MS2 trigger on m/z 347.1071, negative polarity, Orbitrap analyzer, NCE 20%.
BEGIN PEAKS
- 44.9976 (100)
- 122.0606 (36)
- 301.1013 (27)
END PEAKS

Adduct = [M+HCOO]-
Neutral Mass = 302.1089
Candidate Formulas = C16H18N2O2S (0.0 ppm), C14H12F2N6 (-0.8 ppm), C13H19FN2O3S (-3.8 ppm); 23 CHNOPSFCl formulas within 5 ppm
Formula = C16H18N2O2S
Fragments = 301.1013 C16H17N2O2S-, 122.0606 C7H8NO-
Rdbe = 9
Groups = methoxy; urea; benzene ring; thiophene
Smiles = c1(NC(=O)NCC2(c3cccs3)CC2)cccc(OC)c1
